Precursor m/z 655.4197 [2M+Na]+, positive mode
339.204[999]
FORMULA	C19H28N2O2
FRAGMENTS	339.204 C19H28N2NaO2+
INSTRUMENT	Bruker timsTOF Pro 2
COLLISION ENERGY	40 eV
CCS	253.2
